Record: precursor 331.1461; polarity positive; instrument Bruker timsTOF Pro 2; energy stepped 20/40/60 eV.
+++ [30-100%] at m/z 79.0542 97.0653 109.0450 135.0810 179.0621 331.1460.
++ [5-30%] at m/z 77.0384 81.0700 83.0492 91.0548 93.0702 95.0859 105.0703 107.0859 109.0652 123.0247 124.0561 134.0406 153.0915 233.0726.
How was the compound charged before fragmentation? [M+H]+
Neutral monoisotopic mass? 330.1380
Which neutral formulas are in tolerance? C20H23ClO2 (+0.5 ppm), C18H19FN2O3 (+2.6 ppm), C10H23FN4O5S (+4.6 ppm), C18H22ClF3 (+7.9 ppm), C23H19FO (-9.6 ppm); 61 CHNOPSFCl formulas within 10 ppm
Composition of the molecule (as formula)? C18H19FN2O3
Assigned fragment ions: 179.0621 C9H8FN2O+; 135.0810 C9H11O+; 109.0450 C7H6F+; 97.0653 C6H9O+; 79.0542 C6H7+
Which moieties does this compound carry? amide; benzene ring; aryl fluoride
Connectivity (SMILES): O=C(Nc1cc(-c2ccccc2F)on1)C1CC1C1CCOCC1
